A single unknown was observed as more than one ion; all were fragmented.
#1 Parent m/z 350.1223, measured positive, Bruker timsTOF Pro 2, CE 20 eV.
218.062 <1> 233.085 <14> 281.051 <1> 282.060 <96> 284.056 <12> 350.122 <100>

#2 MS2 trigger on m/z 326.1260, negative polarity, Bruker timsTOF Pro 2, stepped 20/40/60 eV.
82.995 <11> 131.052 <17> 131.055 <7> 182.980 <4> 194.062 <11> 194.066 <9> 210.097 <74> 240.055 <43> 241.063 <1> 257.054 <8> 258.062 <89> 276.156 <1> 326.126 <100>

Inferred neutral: 327.1331 from 350.1223 as [M+Na]+; 327.1333 from 326.1260 as [M-H]-
1. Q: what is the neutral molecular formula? C16H25NO2S2
2. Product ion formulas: from the [M+Na]+ precursor, 282.060 C11H17NNaO2S2+; 233.085 C11H16NNaOS+
3. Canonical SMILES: CC(C)(C)C(NC(=O)CS(=O)C1CCCC1)c1cccs1
